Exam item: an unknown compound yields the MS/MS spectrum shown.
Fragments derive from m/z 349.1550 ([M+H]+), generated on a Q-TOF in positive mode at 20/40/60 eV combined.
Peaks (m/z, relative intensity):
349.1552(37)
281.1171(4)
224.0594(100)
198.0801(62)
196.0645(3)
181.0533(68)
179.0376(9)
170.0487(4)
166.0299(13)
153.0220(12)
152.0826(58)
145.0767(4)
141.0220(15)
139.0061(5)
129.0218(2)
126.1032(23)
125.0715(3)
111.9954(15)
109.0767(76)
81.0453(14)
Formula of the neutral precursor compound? C16H21ClN6O. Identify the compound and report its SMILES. O=C(NCCCn1cccn1)NC1CCN(c2ncccc2Cl)C1.
